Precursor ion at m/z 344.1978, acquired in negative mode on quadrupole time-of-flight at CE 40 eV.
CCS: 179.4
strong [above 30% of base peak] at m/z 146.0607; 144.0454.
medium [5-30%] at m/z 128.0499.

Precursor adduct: [M-H]-. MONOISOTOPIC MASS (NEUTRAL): 345.2052. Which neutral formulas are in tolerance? C19H27N3O3 (-0.5 ppm), C14H27F4N3O2 (+3.3 ppm), C12H24FN9O2 (+4.0 ppm), C17H32NO4P (-5.3 ppm); 26 CHNOPSFCl formulas within 10 ppm. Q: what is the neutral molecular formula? C19H27N3O3. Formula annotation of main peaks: 146.0607 C9H8NO-; 144.0454 C9H6NO-; 128.0499 C9H6N-. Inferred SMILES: CC(C)CN1CCOC(CNC(=O)C2CC(=O)Nc3ccccc32)C1.
